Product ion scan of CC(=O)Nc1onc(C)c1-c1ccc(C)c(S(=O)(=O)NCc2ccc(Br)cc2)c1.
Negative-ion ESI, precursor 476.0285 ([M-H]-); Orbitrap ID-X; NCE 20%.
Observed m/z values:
| m/z | rel. int. |
|---|---|
| 187.0866 | 2 |
| 210.0583 | 3 |
| 251.0486 | 61 |
| 253.0638 | 3 |
| 293.0593 | 23 |
| 391.0116 | 3 |
| 434.0174 | 100 |
| 476.0279 | 51 |
